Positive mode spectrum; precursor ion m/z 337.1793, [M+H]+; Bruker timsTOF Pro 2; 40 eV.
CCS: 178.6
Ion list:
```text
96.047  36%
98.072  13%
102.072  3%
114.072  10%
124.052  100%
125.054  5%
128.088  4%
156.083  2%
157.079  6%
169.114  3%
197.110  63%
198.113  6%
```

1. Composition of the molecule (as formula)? C15H21FN6O2
2. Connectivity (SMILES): Cc1cc(CN2CC(F)CC2CNC(=O)Nc2ccn(C)n2)on1
